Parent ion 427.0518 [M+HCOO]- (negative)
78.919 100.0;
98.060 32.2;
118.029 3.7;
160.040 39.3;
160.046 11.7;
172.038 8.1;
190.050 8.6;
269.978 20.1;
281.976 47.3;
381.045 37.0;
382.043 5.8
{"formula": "C16H19BrN2O4", "precursor_ion": "C17H20BrN2O6-", "diagnostic_ions": "78.919 = bromide", "smiles": "CC1CC1C(=O)NCCC(=O)NCc1cc(Br)c2c(c1)OCO2", "instrument": "Bruker timsTOF Pro 2", "collision_energy": "40 eV", "ccs": "190.0"}
